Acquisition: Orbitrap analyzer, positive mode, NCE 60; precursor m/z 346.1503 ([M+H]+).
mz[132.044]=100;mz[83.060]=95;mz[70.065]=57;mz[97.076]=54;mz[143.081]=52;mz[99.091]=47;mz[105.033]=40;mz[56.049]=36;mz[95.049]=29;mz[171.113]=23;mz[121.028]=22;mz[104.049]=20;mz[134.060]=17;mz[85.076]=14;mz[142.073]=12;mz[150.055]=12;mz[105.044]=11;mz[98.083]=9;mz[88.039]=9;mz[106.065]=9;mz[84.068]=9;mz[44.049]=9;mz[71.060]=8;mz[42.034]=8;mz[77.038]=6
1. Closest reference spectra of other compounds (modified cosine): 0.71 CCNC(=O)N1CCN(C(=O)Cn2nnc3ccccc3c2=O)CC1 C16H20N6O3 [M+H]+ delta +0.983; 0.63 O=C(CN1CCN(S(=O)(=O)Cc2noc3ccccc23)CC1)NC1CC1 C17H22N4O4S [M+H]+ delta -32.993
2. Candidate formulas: C16H19N5O4 (-2.0 ppm), C16H22ClF2N3O (+3.1 ppm), C13H28FNO4S2 (-3.9 ppm); 26 CHNOPSFCl formulas within 5 ppm
3. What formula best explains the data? C16H19N5O4
4. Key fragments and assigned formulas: 143.081 C6H11N2O2+; 99.091 C5H11N2+; 97.076 C5H9N2+; 83.060 C4H7N2+; 70.065 C4H8N+
5. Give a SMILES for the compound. CCOC(=O)N1CCN(C(=O)Cn2nnc3ccccc3c2=O)CC1
